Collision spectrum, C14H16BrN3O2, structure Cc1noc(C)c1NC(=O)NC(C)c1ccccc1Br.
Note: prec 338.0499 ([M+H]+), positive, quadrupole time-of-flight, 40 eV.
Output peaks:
72.045 6
77.039 4
78.047 5
86.060 9
96.045 11
103.055 28
104.063 100
113.071 3
182.981 93
Collision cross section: 165.3
